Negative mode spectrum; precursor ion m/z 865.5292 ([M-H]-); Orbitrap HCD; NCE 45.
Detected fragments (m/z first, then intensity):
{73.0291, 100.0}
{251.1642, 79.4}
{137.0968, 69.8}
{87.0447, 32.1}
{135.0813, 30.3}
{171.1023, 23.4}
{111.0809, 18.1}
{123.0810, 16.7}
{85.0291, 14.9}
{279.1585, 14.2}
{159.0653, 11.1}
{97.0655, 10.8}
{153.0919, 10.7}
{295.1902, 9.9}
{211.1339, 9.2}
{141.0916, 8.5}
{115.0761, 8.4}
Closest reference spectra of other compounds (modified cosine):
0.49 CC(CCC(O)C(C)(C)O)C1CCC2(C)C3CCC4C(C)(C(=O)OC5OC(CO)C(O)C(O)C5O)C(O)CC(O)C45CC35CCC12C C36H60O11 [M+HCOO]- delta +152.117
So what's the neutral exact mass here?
866.5392
Formula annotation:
C47H78O14
Exercise: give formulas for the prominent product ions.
251.1642 C15H23O3-; 171.1023 C9H15O3-; 137.0968 C9H13O-; 135.0813 C9H11O-; 123.0810 C8H11O-; 111.0809 C7H11O-; 87.0447 C4H7O2-; 73.0291 C3H5O2-
To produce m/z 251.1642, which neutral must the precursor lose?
C32H54O11
RDB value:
9
Superclass/class:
Lipids and lipid-like molecules > Fatty Acyls > Fatty acids and conjugates
NP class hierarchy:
Polyketides; Polyethers
Identify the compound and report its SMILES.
COC1CCC(OC2CC(C3(C)CCC4(CC(O)C(C)C(C(C)C=C(C)C(=O)C(C)CC(C)C(=O)O)O4)O3)OC3(OC(C4OC(O)(CO)C(C)CC4C)CC3C)C2C)OC1C
Identify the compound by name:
Dianemycin
Most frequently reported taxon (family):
Streptomycetaceae
